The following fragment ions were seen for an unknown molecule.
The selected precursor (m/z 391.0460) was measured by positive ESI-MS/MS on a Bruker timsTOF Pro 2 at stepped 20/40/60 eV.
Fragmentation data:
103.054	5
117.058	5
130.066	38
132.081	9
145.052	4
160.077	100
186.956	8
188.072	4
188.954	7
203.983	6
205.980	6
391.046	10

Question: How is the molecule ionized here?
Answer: [M+H]+
Question: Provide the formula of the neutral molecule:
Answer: C18H16BrFN2O2
Question: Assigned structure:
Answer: COc1cccc2[nH]cc(CC(=O)NCc3cc(Br)ccc3F)c12
